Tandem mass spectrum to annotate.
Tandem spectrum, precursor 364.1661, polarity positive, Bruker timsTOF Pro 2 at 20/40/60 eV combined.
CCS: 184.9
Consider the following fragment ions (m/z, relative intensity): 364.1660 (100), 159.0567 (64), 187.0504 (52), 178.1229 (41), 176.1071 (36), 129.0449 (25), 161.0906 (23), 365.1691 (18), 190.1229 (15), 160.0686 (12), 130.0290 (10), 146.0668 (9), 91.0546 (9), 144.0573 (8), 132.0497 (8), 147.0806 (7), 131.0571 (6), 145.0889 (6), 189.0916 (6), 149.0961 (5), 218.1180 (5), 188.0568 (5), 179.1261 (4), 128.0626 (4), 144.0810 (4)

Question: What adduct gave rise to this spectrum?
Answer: [M+H]+
Question: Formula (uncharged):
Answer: C21H21N3O3
Question: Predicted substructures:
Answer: amide, methoxy, benzene ring, pyrimidine
Question: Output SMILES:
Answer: COc1cccc2c1CCN(C(=O)Cn1cnc3ccccc3c1=O)CC2
